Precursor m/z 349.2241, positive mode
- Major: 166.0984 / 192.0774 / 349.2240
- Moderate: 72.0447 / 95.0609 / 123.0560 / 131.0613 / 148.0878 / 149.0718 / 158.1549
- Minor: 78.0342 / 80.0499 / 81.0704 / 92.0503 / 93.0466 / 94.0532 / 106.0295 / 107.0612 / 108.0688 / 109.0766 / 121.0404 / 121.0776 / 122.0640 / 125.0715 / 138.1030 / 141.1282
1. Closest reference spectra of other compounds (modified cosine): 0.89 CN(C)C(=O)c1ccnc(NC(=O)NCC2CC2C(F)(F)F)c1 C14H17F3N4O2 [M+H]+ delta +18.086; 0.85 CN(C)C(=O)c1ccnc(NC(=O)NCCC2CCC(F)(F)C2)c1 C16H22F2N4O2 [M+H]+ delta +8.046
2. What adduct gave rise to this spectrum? [M+H]+
3. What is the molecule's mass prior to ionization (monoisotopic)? 348.2161
4. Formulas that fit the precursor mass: C18H28N4O3 (+2.0 ppm), C18H31ClF2N2 (+7.0 ppm), C16H27F3N4O (+9.0 ppm), C15H29F5N2O (-9.1 ppm); 22 CHNOPSFCl formulas within 10 ppm
5. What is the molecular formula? C18H28N4O3
6. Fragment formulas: 192.0774 C9H10N3O2+; 166.0984 C8H12N3O+; 149.0718 C8H9N2O+
7. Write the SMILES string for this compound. CN(C)C(=O)c1ccnc(NC(=O)NCC(C)(C)C2CCOCC2)c1
8. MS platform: Bruker timsTOF Pro 2
9. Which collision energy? stepped 20/40/60 eV
10. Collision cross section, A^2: 197.3
